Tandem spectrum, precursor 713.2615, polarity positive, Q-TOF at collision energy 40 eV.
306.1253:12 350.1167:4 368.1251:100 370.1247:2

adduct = [2M+Na]+
formula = C14H23N3O5S
